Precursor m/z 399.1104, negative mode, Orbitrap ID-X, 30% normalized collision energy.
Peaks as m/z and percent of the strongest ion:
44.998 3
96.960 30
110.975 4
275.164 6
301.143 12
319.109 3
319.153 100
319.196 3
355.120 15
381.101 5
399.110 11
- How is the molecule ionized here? [M-H]-
- Which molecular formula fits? C18H24O8S
- SMILES: O(c1cc(O)c2c(c1)C=CCCCC(O)CCCC(C)OC2=O)S(=O)(=O)O
